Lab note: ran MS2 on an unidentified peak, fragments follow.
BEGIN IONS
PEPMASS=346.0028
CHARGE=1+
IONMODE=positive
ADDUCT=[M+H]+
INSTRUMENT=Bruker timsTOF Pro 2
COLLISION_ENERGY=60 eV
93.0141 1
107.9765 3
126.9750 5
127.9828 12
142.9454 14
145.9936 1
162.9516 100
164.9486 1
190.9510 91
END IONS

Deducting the [M+H]+ adduct from the precursor gives 346.0028 - 1.0073 = 344.9955 Da.
Mass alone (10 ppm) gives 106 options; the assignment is C12H9Cl2F4NO2, error +2.5 ppm, RDBE 6.
My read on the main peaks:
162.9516 C6H2Cl2F+, loss of C6H8F3NO2
142.9454 C6HCl2+, loss of C6H9F4NO2
127.9828 C6H2ClF+, loss of C6H8ClF3NO2
126.9750 C6HClF+, loss of C6H9ClF3NO2
107.9765 C6HCl+, loss of C6H9ClF4NO2
Annotated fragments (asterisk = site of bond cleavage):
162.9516 *c1cc(F)c(Cl)cc1Cl
142.9454 *c1cc(*)c(Cl)cc1Cl
Match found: C12H9Cl2F4NO2 / O=C(c1cc(F)c(Cl)cc1Cl)N1CCC(O)(C(F)(F)F)C1
